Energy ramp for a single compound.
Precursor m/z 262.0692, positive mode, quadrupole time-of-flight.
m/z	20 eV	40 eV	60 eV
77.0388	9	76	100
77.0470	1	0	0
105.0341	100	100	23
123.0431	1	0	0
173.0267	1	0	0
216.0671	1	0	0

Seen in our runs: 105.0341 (C7H5O+) tops the low-energy scan, 77.0388 (C6H5+) tops the high-energy scan.
1. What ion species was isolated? [M+H]+
2. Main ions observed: 105.0341 C7H5O+, 77.0388 C6H5+
3. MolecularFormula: C11H10F3NO3
4. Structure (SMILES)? O=C(O)CC(NC(=O)c1ccccc1)C(F)(F)F
